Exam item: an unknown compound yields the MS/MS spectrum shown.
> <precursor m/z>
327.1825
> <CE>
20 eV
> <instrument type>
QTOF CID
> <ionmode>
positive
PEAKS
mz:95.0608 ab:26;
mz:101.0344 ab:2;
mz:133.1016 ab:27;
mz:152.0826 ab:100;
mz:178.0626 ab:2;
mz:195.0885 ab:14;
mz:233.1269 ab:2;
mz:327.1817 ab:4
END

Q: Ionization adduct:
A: [M+H]+
Q: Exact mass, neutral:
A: 326.1743
Q: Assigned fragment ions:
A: 195.0885 C8H11N4O2+, 152.0826 C7H10N3O+, 133.1016 C10H13+, 95.0608 C5H7N2+
Q: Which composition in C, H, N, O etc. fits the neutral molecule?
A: C18H22N4O2
Q: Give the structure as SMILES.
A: Cc1cc(C)cc(C(C)NC(=O)NCC(=O)Nc2cccnc2)c1
